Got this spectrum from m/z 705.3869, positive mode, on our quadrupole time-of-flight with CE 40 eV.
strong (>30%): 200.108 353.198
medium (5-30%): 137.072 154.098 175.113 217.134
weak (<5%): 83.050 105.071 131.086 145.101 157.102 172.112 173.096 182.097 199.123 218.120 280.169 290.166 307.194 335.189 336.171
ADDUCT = [2M+H]+
FORMULA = C20H24N4O2
RDBE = 11
SMILES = Cc1ccc(C2(c3noc(-c4cc(C(C)C)[nH]n4)n3)CCOCC2)cc1
NAME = 3-[4-(4-methylphenyl)oxan-4-yl]-5-[5-(propan-2-yl)-1H-pyrazol-3-yl]-1,2,4-oxadiazole
